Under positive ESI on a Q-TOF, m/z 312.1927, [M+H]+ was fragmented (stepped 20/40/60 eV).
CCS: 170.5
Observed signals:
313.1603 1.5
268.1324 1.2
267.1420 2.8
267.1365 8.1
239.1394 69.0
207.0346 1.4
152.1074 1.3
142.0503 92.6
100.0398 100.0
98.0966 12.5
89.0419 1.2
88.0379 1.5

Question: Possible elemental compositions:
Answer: C16H21N7 (-1.4 ppm), C15H31ClFNS (+1.4 ppm), C15H25N3O4 (+2.9 ppm), C13H27F2N3OS (+3.6 ppm), C13H22FN7O (-5.0 ppm); 20 CHNOPSFCl formulas within 10 ppm
Question: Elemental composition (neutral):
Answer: C15H25N3O4
Question: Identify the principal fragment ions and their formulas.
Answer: 267.1365 C13H19N2O4+; 239.1394 C12H19N2O3+; 142.0503 C6H8NO3+; 100.0398 C4H6NO2+; 98.0966 C6H12N+
Question: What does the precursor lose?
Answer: C2H7N (dimethylamine or ethylamine) to 267.1365
Question: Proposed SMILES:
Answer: CCNC(=O)C1(NC(=O)CCN2CCOC2=O)CCCCC1
